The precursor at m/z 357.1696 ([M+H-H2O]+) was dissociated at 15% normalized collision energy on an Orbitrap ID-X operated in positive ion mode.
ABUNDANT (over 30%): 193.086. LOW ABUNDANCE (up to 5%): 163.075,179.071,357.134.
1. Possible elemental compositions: C21H26O6 (-0.1 ppm), C13H28ClFN4O5 (-0.9 ppm), C14H23F5N4O2 (-3.3 ppm), C14H23FN6O5 (+4.0 ppm); 40 CHNOPSFCl formulas within 5 ppm
2. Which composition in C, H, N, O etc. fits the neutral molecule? C21H26O6
3. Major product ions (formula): 193.086 C11H13O3+
4. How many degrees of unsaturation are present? 9
5. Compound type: Lignans, neolignans and related compounds
6. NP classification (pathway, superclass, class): Shikimates and Phenylpropanoids; Lignans; Neolignans
7. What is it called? Myrislignan
8. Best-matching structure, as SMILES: C=CCc1cc(OC)c(OC(C)C(O)c2ccc(O)c(OC)c2)c(OC)c1
